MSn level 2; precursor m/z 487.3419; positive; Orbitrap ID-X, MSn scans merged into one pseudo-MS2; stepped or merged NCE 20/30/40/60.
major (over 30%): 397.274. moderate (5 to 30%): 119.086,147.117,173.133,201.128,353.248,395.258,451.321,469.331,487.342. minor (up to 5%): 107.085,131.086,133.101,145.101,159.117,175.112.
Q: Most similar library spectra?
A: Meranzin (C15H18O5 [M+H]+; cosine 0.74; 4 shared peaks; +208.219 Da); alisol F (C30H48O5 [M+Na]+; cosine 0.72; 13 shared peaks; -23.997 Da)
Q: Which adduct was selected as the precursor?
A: [M+H]+
Q: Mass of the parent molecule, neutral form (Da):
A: 486.3345
Q: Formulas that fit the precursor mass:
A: C30H46O5 (+0.2 ppm), C24H39FN10 (+0.6 ppm), C31H50S2 (-1.6 ppm); 33 CHNOPSFCl formulas within 5 ppm
Q: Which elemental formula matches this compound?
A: C30H46O5
Q: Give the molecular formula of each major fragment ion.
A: 469.331 C30H45O4+, 451.321 C30H43O3+, 397.274 C26H37O3+, 395.258 C26H35O3+, 353.248 C24H33O2+
Q: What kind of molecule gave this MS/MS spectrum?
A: Lipids and lipid-like molecules > Prenol lipids > Triterpenoids
Q: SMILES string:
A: CC(CC(O)C(O)C(C)(C)O)C1=C2C=CC3C4(C)CCC(=O)C(C)(C)C4CCC3(C)C2(C)CC1=O
Q: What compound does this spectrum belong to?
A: 11-Anhydro-16-oxoalisol A
